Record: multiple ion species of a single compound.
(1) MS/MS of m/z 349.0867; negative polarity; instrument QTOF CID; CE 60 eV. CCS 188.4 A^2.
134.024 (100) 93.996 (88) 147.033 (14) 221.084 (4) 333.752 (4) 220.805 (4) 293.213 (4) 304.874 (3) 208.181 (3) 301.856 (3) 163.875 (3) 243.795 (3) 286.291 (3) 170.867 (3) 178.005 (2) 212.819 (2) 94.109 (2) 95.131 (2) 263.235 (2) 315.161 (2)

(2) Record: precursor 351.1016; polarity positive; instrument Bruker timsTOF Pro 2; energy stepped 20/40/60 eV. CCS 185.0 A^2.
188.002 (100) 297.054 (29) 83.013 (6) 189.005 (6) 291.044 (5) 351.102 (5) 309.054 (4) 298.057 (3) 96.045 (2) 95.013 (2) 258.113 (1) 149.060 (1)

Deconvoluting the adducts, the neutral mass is 350.0940 from 349.0867 as [M-H]-; 350.0943 from 351.1016 as [M+H]+.
Q: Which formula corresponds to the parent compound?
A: C16H18N2O5S
Q: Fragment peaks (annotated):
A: from the [M+H]+ precursor, 309.054 C13H13N2O5S+; 297.054 C12H13N2O5S+; 291.044 C13H11N2O4S+; 188.002 C6H6NO4S+
Q: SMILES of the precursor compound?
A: c1(OCC2CC2)ccccc1NC(=O)c1coc(S(=O)(=O)NC)c1
